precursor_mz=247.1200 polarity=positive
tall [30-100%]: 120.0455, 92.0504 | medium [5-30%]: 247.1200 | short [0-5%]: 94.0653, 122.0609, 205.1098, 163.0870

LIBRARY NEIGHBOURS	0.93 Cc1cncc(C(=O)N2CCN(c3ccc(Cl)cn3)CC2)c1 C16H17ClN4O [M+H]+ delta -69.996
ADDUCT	[M+H]+
NEUTRAL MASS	246.1117
FORMULA	C12H14N4O2
GROUPS	amide; pyridine
SMILES	Cc1cncc(C(=O)N(C)Cc2noc(C)n2)c1
NAME	N,5-dimethyl-N-[(5-methyl-1,2,4-oxadiazol-3-yl)methyl]pyridine-3-carboxamide
INSTRUMENT	Bruker timsTOF Pro 2
COLLISION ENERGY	20/40/60 eV combined
CCS	159.4
